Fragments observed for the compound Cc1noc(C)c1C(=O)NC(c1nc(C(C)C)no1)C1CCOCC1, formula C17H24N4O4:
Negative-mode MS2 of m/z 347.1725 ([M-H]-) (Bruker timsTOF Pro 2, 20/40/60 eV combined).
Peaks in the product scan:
Product m/z | 347.172 | 278.115 | 261.089 | 235.115 | 235.109 | 203.083 | 183.077 | 149.036 | 139.051 | 96.047
Relative intensity | 100 | 10 | 41 | 12 | 26 | 8 | 7 | 9 | 14 | 11
